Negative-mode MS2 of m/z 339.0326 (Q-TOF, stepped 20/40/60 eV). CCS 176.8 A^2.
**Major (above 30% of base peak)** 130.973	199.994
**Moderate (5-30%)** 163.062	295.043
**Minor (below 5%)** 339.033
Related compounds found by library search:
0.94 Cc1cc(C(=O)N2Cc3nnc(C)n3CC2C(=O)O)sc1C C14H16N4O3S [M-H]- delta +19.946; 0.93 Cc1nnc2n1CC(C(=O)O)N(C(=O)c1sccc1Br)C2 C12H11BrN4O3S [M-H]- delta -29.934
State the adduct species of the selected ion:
[M-H]-
Which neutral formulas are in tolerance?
C13H13ClN4O3S (+0.6 ppm), C10H8N6O8 (-1.4 ppm), C13H10ClFN4O4 (+7.1 ppm), C12H18FO4PS2 (+9.0 ppm); 132 CHNOPSFCl formulas within 10 ppm
What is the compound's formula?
C13H13ClN4O3S
Which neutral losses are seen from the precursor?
CO2 (carbon dioxide) to 295.043
Unsaturation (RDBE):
9
List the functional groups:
carboxylic acid; amide; thiophene; aryl chloride
Canonical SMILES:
Cc1csc(C(=O)N2Cc3nnc(C)n3CC2C(=O)O)c1Cl
